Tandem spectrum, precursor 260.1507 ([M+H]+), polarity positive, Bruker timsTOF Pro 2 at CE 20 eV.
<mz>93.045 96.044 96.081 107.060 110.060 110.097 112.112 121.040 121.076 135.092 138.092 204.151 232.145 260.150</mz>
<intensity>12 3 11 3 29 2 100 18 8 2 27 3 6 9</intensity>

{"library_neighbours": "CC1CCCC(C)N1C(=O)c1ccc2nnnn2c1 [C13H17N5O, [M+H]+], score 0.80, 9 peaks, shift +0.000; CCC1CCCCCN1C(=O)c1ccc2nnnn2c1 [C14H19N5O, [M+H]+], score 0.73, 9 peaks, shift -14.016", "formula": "C13H17N5O", "precursor_ion": "C13H18N5O+", "fragments": "138.092 C8H12NO+, 112.112 C7H14N+, 110.060 C6H8NO+, 96.081 C6H10N+, 96.044 C5H6NO+", "name": "2,4-dimethyl-1-{[1,2,3,4]tetrazolo[1,5-a]pyridine-6-carbonyl}piperidine", "smiles": "C(=O)(c1ccc2nnnn2c1)N1CCC(C)CC1C"}
